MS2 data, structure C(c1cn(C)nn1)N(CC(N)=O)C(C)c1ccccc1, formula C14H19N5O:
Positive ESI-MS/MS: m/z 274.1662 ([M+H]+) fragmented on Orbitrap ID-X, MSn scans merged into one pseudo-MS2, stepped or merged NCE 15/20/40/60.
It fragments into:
strong (>30%): 68.0493 105.0697 125.0821 170.1038
medium (5-30%): 42.0338 79.0539 103.0539 153.0771
